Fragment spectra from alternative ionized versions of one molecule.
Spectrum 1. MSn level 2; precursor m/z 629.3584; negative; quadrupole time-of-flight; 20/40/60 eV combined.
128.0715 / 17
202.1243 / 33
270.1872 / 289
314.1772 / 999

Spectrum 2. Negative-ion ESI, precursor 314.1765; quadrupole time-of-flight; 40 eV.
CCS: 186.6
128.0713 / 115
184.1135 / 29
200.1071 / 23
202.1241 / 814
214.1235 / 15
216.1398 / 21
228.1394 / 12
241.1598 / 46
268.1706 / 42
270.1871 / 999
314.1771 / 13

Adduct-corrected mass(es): 315.1828 from 629.3584 as [2M-H]-; 315.1838 from 314.1765 as [M-H]-.
formula	C19H25NO3
fragments	from the [M-H]- precursor, 270.1871 C18H24NO-, 268.1706 C18H22NO-, 241.1598 C17H21O-, 202.1241 C13H16NO-, 128.0713 C6H10NO2-
smiles	O=C(O)C1CCCN(C(=O)C2CCC(c3ccccc3)CC2)C1
